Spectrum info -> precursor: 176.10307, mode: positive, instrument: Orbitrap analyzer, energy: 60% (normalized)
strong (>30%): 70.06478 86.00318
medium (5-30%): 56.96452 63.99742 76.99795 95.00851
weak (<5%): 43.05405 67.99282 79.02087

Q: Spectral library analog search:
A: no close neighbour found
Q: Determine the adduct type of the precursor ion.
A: [M+H]+
Q: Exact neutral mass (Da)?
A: 175.0957
Q: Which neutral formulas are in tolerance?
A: C6H13N3O3 (+0.6 ppm)
Q: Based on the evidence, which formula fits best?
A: C6H13N3O3
Q: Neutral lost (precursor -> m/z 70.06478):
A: C2H6N2O3
Q: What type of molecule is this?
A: Amino acids, peptides, and analogues
Q: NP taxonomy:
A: Amino acids and Peptides > Small peptides
Q: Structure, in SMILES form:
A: C(CCNC(N)=O)C(N)C(=O)O
Q: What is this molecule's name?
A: citrulline
Q: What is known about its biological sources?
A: Caenorhabditis elegans, Homo sapiens and 3 more
